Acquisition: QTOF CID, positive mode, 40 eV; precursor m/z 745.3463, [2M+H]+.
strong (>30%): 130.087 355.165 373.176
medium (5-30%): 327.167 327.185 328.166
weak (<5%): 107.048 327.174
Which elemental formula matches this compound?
C20H24N2O5
Identify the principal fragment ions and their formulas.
373.176 C20H25N2O5+; 355.165 C20H23N2O4+; 130.087 C6H12NO2+
Fingerprint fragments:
107.048 = hydroxybenzyl
Best-matching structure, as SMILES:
c1cc(CC(=O)N2CCCCC2C(=O)O)ccc1OCc1c(C)noc1C
